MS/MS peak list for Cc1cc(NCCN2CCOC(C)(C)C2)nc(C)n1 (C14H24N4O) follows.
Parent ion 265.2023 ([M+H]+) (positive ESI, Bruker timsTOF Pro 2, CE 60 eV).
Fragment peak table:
<moz>68.0503 70.0657 80.0499 81.0579 82.0528 82.0660 83.0610 84.0810 86.0610 92.0496 98.0968 107.0612 108.0685 109.0762 112.0762 122.0842 123.0912 138.1032 142.1231 150.1033</moz>
<intensity>17 44 37 16 15 35 72 12 19 19 29 51 94 100 30 40 33 18 69 50</intensity>
<label>"C4H6N+" "C4H8N+" "C5H6N+" "C5H7N+" "C4H6N2+" "C5H8N+" "C4H7N2+" "C5H10N+" "C4H8NO+" "C6H6N+" "C6H12N+" "C6H7N2+" "C6H8N2+" "C6H9N2+" "C6H10NO+" "C7H10N2+" "C7H11N2+" "C7H12N3+" "C8H16NO+" "C8H12N3+"</label>
Collision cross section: 170.9
